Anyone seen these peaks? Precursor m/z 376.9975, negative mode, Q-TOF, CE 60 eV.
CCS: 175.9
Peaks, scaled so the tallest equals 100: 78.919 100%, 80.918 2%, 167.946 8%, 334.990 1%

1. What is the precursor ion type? [M-H]-
2. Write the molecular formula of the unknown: C13H16BrFN2O3S
3. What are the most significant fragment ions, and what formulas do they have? 78.919 Br-
4. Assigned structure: CC(=O)N1CCC(NS(=O)(=O)c2cc(Br)ccc2F)CC1
